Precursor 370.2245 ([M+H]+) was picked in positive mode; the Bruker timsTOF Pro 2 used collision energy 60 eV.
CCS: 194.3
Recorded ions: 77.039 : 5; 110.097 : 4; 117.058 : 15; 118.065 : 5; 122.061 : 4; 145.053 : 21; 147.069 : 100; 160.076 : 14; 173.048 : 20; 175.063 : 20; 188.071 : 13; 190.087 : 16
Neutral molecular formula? C20H27N5O2. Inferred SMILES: CCN1CCC2CCC(C1)N2C(=O)c1nnn(-c2ccc(OC)cc2)c1C.
